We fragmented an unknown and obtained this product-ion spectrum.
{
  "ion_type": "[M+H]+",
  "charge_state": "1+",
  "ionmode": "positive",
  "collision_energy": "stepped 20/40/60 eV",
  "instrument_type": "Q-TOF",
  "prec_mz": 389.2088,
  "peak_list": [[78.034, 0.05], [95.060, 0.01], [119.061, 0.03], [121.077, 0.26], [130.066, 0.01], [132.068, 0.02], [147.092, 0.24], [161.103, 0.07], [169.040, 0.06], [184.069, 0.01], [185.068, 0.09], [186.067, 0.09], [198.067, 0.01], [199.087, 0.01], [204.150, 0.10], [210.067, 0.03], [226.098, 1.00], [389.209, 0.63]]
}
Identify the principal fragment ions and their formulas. 226.098 C13H12N3O+, 147.092 C9H11N2+, 121.077 C7H9N2+. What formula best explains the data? C22H24N6O. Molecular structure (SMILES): c1ccc2oc3c(NC(C)CN4CCN(c5ccccn5)CC4)ncnc3c2c1.
